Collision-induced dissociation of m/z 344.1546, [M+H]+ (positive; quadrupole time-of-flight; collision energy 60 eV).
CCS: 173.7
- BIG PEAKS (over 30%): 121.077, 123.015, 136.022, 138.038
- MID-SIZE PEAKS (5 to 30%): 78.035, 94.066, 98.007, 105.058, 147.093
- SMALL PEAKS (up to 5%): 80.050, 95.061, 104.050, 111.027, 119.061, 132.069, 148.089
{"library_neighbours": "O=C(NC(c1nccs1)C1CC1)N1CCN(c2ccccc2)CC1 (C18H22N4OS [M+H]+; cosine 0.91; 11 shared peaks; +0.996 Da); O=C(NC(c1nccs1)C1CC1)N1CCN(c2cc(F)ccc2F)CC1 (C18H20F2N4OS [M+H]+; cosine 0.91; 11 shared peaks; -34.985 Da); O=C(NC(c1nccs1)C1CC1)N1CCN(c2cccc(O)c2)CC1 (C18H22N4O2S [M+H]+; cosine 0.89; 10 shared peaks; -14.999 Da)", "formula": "C17H21N5OS", "smiles": "O=C(NC(c1nccs1)C1CC1)N1CCN(c2ccccn2)CC1", "name": "N-[cyclopropyl(1,3-thiazol-2-yl)methyl]-4-(pyridin-2-yl)piperazine-1-carboxamide"}
